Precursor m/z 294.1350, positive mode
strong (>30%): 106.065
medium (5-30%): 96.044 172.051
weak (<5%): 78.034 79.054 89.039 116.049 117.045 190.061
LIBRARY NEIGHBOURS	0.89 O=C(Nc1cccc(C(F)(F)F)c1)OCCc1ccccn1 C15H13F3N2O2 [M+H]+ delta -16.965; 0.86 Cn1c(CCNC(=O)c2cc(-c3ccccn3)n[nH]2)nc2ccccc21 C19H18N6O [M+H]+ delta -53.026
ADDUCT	[M+H]+
FORMULA	C16H15N5O
SMILES	CC(NC(=O)c1cnn(-c2ccccc2)n1)c1ccccn1
INSTRUMENT	Orbitrap ID-X
COLLISION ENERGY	60% (normalized)
